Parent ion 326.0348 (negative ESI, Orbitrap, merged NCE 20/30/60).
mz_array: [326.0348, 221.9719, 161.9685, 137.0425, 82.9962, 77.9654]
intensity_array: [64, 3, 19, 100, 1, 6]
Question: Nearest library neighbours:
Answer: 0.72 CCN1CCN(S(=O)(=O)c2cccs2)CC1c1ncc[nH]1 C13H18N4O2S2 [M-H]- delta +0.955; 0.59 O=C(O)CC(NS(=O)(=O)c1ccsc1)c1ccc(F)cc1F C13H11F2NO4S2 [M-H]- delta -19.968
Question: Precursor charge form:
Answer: [M-H]-
Question: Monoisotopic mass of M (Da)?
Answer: 327.0421
Question: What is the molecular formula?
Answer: C14H17NO2S3
Question: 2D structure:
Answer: Cc1ccccc1CSCCNS(=O)(=O)c1cccs1
